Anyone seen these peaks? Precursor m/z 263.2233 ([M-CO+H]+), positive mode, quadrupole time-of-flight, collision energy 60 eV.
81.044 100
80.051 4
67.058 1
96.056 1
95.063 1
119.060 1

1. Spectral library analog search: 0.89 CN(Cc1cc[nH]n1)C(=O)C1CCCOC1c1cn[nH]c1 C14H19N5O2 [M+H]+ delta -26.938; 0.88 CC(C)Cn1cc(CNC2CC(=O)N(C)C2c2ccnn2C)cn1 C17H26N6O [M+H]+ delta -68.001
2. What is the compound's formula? C16H26N4O
3. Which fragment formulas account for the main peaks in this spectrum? 81.044 C4H5N2+; 80.051 C5H6N+
4. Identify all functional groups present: lactam; tertiary amine; piperazine; pyrazole
5. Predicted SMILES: C1CCC(n2ccc(CN3CCNC(=O)C3C(C)C)n2)C1
